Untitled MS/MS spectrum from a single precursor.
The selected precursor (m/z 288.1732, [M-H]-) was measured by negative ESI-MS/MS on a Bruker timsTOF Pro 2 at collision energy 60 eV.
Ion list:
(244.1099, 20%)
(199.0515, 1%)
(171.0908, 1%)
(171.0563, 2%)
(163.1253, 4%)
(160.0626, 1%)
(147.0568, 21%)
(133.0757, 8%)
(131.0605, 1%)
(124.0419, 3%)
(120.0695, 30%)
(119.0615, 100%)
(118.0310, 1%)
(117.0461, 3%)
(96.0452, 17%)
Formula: C16H23N3O2
Smiles: N(C)(c1cccc(NC(=O)C2CCCC(=O)N2)c1)C(C)C
